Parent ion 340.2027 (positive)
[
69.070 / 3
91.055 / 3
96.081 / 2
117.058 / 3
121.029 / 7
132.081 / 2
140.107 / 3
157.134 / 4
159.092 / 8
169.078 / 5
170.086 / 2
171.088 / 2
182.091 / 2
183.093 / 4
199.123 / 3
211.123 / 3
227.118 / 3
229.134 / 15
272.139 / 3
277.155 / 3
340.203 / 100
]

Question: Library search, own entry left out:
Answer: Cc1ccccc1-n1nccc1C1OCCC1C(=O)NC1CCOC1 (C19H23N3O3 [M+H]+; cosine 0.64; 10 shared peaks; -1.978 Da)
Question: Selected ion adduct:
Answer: [M+H]+
Question: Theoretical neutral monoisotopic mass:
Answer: 339.1947
Question: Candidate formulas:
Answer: C14H31Cl2N5 (-0.7 ppm), C12H27ClFN7O (+1.4 ppm), C20H25N3O2 (+2.2 ppm), C10H26FN9OS (-3.2 ppm), C14H30ClN3O4 (+8.7 ppm); 29 CHNOPSFCl formulas within 10 ppm
Question: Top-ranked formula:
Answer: C20H25N3O2
Question: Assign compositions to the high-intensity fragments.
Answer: 229.134 C14H17N2O+; 159.092 C10H11N2+; 121.029 C7H5O2+
Question: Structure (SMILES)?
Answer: Cc1ccccc1-n1nccc1C1OCCC1C(=O)NC(C)C1CC1
Question: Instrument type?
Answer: Bruker timsTOF Pro 2
Question: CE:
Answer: stepped 20/40/60 eV
Question: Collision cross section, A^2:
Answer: 184.8
